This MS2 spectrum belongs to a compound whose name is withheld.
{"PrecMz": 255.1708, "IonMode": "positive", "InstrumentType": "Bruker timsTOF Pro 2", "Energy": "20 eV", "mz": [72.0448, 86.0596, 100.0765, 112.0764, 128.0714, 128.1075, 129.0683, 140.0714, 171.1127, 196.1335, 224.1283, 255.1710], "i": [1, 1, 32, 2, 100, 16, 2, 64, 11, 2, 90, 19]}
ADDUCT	[M+H]+
NEUTRAL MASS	254.1630
PRECURSOR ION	C13H23N2O3+
FRAGMENTS	224.1283 C12H18NO3+; 140.0714 C7H10NO2+; 128.1075 C7H14NO+; 128.0714 C6H10NO2+; 100.0765 C5H10NO+
NEUTRAL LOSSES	CH5N (methylamine) to 224.1283
DIAGNOSTIC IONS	100.0765 = methylene-morpholinium
FORMULA	C13H22N2O3
RDBE	4
GROUPS	amide, morpholine
SMILES	O=C(CCCC(=O)NC)N1CCOCC1C1CC1
NAME	5-(3-cyclopropylmorpholin-4-yl)-N-methyl-5-oxopentanamide
